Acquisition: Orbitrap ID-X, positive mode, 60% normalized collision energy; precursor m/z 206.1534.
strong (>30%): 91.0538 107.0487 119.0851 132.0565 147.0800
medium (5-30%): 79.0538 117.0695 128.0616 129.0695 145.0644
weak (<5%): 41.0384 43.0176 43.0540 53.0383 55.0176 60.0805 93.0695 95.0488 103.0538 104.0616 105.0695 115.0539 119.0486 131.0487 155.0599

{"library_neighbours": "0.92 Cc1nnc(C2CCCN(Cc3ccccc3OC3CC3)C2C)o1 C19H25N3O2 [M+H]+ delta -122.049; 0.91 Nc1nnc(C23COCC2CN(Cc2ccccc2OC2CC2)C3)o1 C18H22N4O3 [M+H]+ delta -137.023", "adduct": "[M+H]+", "candidate_formulas": "C13H19NO (-2.6 ppm), C6H16FN7 (+4.9 ppm)", "formula": "C13H19NO", "fragments": "147.0800 C10H11O+, 132.0565 C9H8O+, 128.0616 C10H8+, 119.0851 C9H11+, 117.0695 C9H9+, 107.0487 C7H7O+, 91.0538 C7H7+, 79.0538 C6H7+", "diagnostic_ions": "91.0538 = benzyl/tropylium", "rdbe": "5", "smiles": "CCCNC1CCc2c(O)cccc2C1"}
